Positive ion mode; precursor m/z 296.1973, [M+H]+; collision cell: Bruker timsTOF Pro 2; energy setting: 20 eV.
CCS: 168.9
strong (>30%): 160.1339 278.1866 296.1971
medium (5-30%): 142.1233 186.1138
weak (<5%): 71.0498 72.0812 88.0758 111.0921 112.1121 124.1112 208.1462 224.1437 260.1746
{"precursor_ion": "C15H26N3O3+", "formula": "C15H25N3O3", "groups": "alcohol, nitrile, urea, morpholine", "smiles": "CC1(C)CN(C(=O)NCC2(CC#N)CC2)CC(CCO)O1"}
